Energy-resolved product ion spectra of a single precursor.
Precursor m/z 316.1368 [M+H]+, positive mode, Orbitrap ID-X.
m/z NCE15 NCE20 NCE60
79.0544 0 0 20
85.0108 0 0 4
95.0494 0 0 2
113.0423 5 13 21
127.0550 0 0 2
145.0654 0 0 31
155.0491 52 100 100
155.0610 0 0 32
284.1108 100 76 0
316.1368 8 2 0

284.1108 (C17H18NOS+) dominates at low energy and 155.0491 (C11H7O+) at high energy.
Formula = C18H21NO2S
Smiles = COC1(CNC(=O)c2cccc3ccccc23)CCSCC1
Name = N-((4-methoxytetrahydro-2H-thiopyran-4-yl)methyl)-1-naphthamide
